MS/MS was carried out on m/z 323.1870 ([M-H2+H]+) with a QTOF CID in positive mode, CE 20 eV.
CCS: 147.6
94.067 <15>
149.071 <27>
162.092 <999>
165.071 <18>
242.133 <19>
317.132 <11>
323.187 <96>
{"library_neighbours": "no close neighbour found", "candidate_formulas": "C19H24N4O (+1.1 ppm), C9H22F2N10O (+2.3 ppm), C19H32S2 (+2.6 ppm); 24 CHNOPSFCl formulas within 10 ppm", "formula": "C19H24N4O", "smiles": "Cc1cc(C(=O)N2CCNC(c3cccnc3)C2)c(C)n1C1CC1", "name": "1-(1-cyclopropyl-2,5-dimethyl-1H-pyrrole-3-carbonyl)-3-(pyridin-3-yl)piperazine"}
